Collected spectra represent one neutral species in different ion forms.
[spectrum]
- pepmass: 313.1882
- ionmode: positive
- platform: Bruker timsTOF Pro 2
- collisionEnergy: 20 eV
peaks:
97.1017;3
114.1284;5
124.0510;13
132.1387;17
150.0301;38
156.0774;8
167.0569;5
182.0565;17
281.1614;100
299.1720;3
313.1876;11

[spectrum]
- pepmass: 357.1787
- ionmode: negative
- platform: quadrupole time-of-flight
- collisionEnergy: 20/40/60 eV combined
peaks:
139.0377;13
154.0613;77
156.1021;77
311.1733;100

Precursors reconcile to 312.1809 from 313.1882 as [M+H]+, 312.1805 from 357.1787 as [M+HCOO]-.
{"formula": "C14H24N4O4", "fragments": "from the [M+H]+ precursor, 281.1614 C13H21N4O3+, 182.0565 C7H8N3O3+, 150.0301 C6H4N3O2+, 132.1387 C7H18NO+, 124.0510 C5H6N3O+", "smiles": "COC(=O)c1cc(NC(=O)NC(CO)CC(C)(C)C)n(C)n1"}
